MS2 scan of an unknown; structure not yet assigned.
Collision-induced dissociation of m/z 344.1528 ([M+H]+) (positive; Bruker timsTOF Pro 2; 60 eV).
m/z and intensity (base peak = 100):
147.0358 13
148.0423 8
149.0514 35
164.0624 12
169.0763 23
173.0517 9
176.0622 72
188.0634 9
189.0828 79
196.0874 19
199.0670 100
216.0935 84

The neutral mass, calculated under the [M+H]+ assumption, is 344.1528 - 1.0073 = 343.1455 Da.
With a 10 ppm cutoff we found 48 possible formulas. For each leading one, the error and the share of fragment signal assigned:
C9H25N7O3S2 -1.5 ppm, 57%
C17H18FN5O2 +3.1 ppm, 98%
C12H16F3N9 -7.4 ppm, 71%
best_formula=C17H18FN5O2 ppm_error=+3.1 rdbe=11
Breaking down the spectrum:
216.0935 C12H11FN3+, loss of C5H8N2O2
199.0670 C12H8FN2+, loss of C5H11N3O2
196.0874 C12H10N3+, loss of C5H9FN2O2
176.0622 C9H7FN3+, loss of C8H12N2O2
164.0624 C8H7FN3+, loss of C9H12N2O2
149.0514 C8H6FN2+, loss of C9H13N3O2
147.0358 C8H4FN2+, loss of C9H15N3O2
Substructures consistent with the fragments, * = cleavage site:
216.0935 *C1CN(c2ncnc3cccc(F)c23)CC1*
164.0624 *N(*)c1ncnc2cccc(F)c12
149.0514 *c1ncnc2cccc(F)c12
147.0358 *c1ncnc2cccc(F)c12
Taken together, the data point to CCn1cc(OC2CN(c3ncnc4cccc(F)c34)CC2O)cn1 (C17H18FN5O2).
